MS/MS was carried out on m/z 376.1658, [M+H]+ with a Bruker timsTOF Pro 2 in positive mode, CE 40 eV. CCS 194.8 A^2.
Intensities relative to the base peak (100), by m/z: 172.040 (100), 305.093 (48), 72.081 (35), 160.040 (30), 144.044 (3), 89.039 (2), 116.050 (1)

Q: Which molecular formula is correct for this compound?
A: C22H21N3O3
Q: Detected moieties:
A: amide, benzene ring, pyrrolidine
Q: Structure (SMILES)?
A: Cc1cccc(NC(=O)c2ccc(-c3cnco3)cc2)c1C(=O)N1CCCC1
